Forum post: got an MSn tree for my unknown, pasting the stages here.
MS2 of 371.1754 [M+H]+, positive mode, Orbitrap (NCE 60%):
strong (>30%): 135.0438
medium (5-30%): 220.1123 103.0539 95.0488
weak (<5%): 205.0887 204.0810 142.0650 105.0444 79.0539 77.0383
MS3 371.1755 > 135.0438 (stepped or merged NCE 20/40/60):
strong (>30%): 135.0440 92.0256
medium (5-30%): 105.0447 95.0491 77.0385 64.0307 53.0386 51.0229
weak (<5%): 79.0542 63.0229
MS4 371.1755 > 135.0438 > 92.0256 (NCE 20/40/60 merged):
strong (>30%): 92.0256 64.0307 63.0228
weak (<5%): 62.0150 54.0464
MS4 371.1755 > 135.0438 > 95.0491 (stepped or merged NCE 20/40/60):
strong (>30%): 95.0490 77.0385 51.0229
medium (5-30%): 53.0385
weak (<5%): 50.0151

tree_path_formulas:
C24H23N2O2+ -(C16H16N2)-> C8H7O2+ -(C2H3O)-> C6H4O+
C24H23N2O2+ -(C16H16N2)-> C8H7O2+ -(C2O)-> C6H7O+
- What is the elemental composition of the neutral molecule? C24H22N2O2
- Class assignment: Organoheterocyclic compounds / Indoles and derivatives
- Translate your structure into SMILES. COc1ccccc1C(=O)NCC(c1ccccc1)c1c[nH]c2ccccc12
- What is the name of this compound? N-[2-(1H-indol-3-yl)-2-phenylethyl]-2-methoxybenzamide
